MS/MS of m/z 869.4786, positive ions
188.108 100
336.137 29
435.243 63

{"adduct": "[2M+H]+", "formula": "C22H34N4O3S", "fragments": "188.108 C12H14NO+", "groups": "amide, tertiary amine, sulfonamide, benzene ring, piperazine, pyrrolidine", "smiles": "N1(Cc2ccc(C(=O)N3CCCC3)cc2)CCN(S(=O)(=O)N2CCCCCC2)CC1", "name": "1-[(4-{[4-(pyrrolidine-1-carbonyl)phenyl]methyl}piperazin-1-yl)sulfonyl]azepane", "instrument": "Bruker timsTOF Pro 2", "collision_energy": "60 eV", "ccs": "290.0"}
